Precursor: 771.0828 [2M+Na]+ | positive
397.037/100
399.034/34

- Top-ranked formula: C18H12ClFN2O4
- MS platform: Bruker timsTOF Pro 2
- CE: 20/40/60 eV combined
- Collision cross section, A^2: 274.9
